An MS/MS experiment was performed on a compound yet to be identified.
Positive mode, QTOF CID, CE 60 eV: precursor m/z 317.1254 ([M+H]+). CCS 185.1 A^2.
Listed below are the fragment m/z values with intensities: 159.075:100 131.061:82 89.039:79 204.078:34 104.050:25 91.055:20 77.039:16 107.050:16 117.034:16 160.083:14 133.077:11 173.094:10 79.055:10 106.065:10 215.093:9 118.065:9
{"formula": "C15H16N4O4", "smiles": "OC(=O)C1COCCN1C(=O)c1ccc(-n2cncn2)c(C)c1"}
